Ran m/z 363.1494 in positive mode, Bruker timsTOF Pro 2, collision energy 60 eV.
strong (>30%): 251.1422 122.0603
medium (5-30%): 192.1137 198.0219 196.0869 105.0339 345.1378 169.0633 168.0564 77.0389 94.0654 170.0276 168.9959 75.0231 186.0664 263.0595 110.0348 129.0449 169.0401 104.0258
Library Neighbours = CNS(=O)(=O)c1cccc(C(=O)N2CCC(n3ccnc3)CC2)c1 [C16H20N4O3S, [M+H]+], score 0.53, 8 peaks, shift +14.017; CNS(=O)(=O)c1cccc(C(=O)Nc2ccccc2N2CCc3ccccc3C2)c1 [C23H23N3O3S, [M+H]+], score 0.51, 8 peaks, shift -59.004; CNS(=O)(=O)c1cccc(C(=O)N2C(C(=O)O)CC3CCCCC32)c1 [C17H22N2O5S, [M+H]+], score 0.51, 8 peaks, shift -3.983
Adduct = [M+H]+
Candidate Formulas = C11H21F3N4O6 (+2.2 ppm), C17H22N4O3S (+2.4 ppm), C12H29Cl2N4O2P (+4.4 ppm), C12H23ClN8OS (+4.7 ppm); 93 CHNOPSFCl formulas within 10 ppm
Formula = C17H22N4O3S
Smiles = CNS(=O)(=O)c1cccc(C(=O)Nc2cc(C3CCCCC3)[nH]n2)c1
